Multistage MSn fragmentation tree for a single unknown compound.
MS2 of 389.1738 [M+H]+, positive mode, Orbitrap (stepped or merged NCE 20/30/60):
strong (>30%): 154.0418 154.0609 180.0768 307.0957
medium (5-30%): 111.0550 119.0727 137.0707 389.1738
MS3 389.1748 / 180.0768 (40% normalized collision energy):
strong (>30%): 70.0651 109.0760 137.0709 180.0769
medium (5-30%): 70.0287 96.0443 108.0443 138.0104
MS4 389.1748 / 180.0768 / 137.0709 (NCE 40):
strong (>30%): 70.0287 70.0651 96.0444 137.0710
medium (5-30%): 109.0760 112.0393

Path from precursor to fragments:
C20H26ClN4O2+, minus C12H16ClN gives C8H10N3O2+, minus CHNO gives C7H9N2O+
FORMULA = C20H25ClN4O2
CLASS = Piperazines
SMILES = O=c1cc(N2CCN(c3cccc(Cl)c3)CC2)[nH]c(=O)n1C1CCCCC1
